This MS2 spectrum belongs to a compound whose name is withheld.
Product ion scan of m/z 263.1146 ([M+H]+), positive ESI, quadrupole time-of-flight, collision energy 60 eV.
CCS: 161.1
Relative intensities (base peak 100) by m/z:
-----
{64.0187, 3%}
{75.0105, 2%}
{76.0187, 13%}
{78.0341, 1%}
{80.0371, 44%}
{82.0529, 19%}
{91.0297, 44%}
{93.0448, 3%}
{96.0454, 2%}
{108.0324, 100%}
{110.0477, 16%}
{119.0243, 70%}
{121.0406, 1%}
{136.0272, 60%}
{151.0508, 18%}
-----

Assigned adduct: [M+H]+. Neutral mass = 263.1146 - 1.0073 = 262.1073 Da.
16 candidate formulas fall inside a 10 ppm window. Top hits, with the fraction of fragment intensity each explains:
C9H15FN4O4 -1.6 ppm, 47%
C12H14N4O3 +2.8 ppm, 99%
C10H19N2O4P -3.5 ppm, 47%
C7H15ClN8O +6.1 ppm, 47%
Chosen: C12H14N4O3. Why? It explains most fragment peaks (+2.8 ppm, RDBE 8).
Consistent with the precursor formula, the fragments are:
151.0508 C7H7N2O2+, loss of C5H8N2O
136.0272 C6H4N2O2+, loss of C6H11N2O
119.0243 C6H3N2O+, loss of C6H12N2O2
110.0477 C5H6N2O+, loss of C7H9N2O2
108.0324 C5H4N2O+, loss of C7H11N2O2
91.0297 C5H3N2+, loss of C7H12N2O3
82.0529 C4H6N2+, loss of C8H9N2O3
80.0371 C4H4N2+, loss of C8H11N2O3
76.0187 C5H2N+, loss of C7H13N3O3
Fragment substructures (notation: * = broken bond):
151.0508 *C(=O)Nc1ccc(OC)nc1
136.0272 *Oc1ccc(NC(*)=O)cn1
119.0243 *C(=O)Nc1ccc(*)nc1
110.0477 *NCc1cc(C)no1
Final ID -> COc1ccc(NC(=O)NCc2cc(C)no2)cn1 | C12H14N4O3
